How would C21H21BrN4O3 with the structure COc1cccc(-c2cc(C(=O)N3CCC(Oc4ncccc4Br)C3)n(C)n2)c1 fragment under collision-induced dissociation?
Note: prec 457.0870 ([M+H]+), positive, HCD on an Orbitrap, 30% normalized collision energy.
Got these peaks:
215.0814 100 C12H11N2O2+
284.1395 25 C16H18N3O2+
173.9548 11 C5H5BrNO+
96.0442 7 C5H6NO+
